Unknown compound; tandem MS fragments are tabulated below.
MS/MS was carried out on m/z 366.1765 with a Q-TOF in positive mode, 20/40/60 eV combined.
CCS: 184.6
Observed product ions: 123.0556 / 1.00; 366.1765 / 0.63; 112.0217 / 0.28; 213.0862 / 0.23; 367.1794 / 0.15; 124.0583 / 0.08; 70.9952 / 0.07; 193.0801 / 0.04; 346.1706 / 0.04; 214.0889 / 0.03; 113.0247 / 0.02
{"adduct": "[M+H]+", "formula": "C17H24FN5OS", "groups": "amide, tertiary amine, pyrrolidine, pyrazole, thiazole", "smiles": "Cc1nc(CN2CC(F)CC2CN(C)C(=O)c2cn(C)nc2C)cs1"}
